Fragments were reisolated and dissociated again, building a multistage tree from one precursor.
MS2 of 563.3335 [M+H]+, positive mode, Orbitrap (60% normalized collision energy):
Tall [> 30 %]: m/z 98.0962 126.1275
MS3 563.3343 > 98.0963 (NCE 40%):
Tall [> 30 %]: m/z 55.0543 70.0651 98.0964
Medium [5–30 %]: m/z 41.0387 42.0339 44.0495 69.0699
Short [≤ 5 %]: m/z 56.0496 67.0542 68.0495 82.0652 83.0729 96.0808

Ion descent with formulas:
C31H43N6O4+ -(C25H31N5O4)-> C6H12N+
Q: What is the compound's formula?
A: C31H42N6O4
Q: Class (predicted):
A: Piperazines
Q: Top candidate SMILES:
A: COc1cc2c(N3CCN(C(=O)Nc4ccc(OC(C)C)cc4)CC3)ncnc2cc1OCCCN1CCCCC1
Q: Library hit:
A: Tandutinib
